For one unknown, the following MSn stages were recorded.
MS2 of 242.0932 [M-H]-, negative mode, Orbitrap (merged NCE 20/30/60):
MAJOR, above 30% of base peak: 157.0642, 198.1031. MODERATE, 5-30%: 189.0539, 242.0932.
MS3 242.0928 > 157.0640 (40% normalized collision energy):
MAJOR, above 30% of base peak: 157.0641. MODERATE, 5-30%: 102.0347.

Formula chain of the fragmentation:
C13H12N3O2- -(C4H5O2)-> C9H7N3-
{"formula": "C13H13N3O2", "smiles": "O=C(O)C1CCc2nnc(-c3ccccc3)n2C1"}
